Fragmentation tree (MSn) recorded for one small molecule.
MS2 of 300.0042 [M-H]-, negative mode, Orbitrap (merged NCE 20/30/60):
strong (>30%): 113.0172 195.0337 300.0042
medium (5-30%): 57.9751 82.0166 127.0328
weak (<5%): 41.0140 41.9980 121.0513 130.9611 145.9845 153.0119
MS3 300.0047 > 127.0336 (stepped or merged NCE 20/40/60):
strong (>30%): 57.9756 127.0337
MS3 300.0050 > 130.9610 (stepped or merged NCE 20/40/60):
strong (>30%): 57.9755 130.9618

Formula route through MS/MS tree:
C9H10N5OS3- -(C4H3N3OS2)-> C5H7N2S-
C9H10N5OS3- -(C7H9N2OS)-> C2HN3S2-
Which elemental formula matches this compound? C9H11N5OS3
Q: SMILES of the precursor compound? c1(SCC(=O)Nc2nnc(SC)s2)nccn1C
Best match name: 2-[(1-methyl-1H-imidazol-2-yl)sulfanyl]-N-[5-(methylsulfanyl)-1,3,4-thiadiazol-2-yl]acetamide
